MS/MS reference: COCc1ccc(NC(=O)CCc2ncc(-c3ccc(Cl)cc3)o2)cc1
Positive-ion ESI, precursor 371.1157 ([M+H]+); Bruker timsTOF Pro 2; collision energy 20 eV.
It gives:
| m/z | rel. int. |
|---|---|
| 234.0315 | 100 |
| 371.1163 | 20 |
| 192.0220 | 9 |
| 353.1056 | 6 |
CCS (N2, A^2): 198.5
